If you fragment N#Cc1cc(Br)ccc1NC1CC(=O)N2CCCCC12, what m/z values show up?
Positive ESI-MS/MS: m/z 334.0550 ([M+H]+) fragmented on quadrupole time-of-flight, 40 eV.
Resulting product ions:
- 30-100%: 138.092 / 96.081
- 5-30%: 110.098 / 82.067 / 292.044 / 110.060 / 95.086 / 170.084 / 84.082
- 0-5%: 316.045 / 291.038 / 80.050 / 93.070 / 120.082 / 234.987 / 196.101
